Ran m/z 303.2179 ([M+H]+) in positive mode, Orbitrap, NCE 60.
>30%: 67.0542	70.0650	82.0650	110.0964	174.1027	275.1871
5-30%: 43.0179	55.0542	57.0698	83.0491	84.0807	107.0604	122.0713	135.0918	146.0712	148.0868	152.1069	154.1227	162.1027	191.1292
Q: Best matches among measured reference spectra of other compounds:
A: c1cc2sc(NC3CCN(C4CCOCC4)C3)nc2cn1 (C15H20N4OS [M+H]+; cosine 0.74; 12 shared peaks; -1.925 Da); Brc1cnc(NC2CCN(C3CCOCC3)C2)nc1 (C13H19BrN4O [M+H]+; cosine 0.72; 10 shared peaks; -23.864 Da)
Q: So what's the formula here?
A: C17H26N4O
Q: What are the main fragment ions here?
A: 174.1027 C10H12N3+; 110.0964 C7H12N+; 70.0650 C4H8N+
Q: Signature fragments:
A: 70.0650 = pyrrolinium (proline/pyrrolidine immonium)
Q: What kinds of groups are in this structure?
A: tertiary amine; pyrrolidine; pyrimidine
Q: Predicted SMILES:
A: c1nc(NC2CCN(C3CCOCC3)C2)cc(C2CCC2)n1
